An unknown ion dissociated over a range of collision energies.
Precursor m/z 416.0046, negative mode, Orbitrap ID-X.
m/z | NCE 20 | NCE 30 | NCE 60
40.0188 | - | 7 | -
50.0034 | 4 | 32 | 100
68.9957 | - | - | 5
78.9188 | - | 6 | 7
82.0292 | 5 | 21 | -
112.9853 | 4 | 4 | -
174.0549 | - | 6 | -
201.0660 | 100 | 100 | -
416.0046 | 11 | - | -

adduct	[M-H]-
formula	C18H13BrFN3O3
name	N-(4-bromo-2-fluorophenyl)-4-methoxy-6-oxo-1-phenyl-1,6-dihydropyridazine-3-carboxamide
smiles	COc1cc(=O)n(-c2ccccc2)nc1C(=O)Nc1ccc(Br)cc1F
